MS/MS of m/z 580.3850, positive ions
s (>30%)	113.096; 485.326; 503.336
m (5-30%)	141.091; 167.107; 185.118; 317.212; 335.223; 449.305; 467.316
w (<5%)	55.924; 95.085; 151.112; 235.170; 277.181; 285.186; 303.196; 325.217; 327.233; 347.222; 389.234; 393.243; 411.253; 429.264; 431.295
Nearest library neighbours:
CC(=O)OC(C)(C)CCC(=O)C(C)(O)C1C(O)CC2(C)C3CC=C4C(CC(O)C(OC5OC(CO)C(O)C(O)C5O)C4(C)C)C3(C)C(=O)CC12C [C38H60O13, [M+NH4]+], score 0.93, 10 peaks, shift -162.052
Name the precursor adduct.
[M+NH4]+
Neutral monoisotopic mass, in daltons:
562.3506
Neutral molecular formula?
C32H50O8
Annotate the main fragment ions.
503.336 C30H47O6+; 485.326 C30H45O5+; 113.096 C7H13O+
Pathway, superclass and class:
Terpenoids / Triterpenoids / Cucurbitane triterpenoids
Name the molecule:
Cucurbitacin IIa
Any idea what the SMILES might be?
C1C(O)C(O)C(C)(C)C2=CCC3C(C)(C(=O)CC4(C)C(C(C)(O)C(=O)CCC(C)(C)OC(C)=O)C(O)CC34C)C12
What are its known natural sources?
Hemsleya pengxianensis, Hemsleya graciliflora, Hemsleya chinensis
Which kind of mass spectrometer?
Orbitrap ID-X
Which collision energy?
20% (normalized)
